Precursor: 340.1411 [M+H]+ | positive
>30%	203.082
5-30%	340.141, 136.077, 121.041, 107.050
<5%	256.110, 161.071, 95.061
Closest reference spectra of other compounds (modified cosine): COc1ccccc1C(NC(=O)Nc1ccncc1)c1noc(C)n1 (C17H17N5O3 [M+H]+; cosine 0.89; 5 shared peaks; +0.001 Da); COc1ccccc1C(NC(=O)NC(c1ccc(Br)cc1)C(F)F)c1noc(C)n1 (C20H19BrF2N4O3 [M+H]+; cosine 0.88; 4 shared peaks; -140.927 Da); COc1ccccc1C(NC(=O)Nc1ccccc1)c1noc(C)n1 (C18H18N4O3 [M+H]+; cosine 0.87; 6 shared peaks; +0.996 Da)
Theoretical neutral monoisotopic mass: 339.1331
Which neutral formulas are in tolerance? C14H18FN5O4 (-1.4 ppm), C17H17N5O3 (+2.0 ppm), C15H14FN9 (-5.3 ppm); 49 CHNOPSFCl formulas within 10 ppm
Suggest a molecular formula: C17H17N5O3
Formula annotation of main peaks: 203.082 C11H11N2O2+; 121.041 C6H5N2O+; 107.050 C7H7O+
Putative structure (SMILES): COc1ccccc1C(NC(=O)Nc1cccnc1)c1noc(C)n1
Instrument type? Bruker timsTOF Pro 2
Collision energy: 20 eV
CCS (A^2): 184.3
